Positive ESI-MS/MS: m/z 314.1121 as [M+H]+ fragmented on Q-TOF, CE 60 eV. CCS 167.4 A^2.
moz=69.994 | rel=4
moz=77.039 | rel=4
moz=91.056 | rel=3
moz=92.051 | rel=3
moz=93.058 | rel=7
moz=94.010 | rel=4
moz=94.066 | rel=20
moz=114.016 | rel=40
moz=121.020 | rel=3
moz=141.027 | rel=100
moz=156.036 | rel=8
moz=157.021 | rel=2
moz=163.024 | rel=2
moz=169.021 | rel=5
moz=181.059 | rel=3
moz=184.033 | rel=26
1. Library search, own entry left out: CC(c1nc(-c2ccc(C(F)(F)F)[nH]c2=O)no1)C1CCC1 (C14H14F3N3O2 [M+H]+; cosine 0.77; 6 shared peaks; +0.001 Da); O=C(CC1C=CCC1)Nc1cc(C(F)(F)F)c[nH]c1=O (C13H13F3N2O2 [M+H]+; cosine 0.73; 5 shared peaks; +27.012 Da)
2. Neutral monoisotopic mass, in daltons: 313.1038
3. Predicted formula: C14H14F3N3O2
4. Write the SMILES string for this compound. n1oc(CC(C)C2CC2)nc1-c1ccc(C(F)(F)F)[nH]c1=O
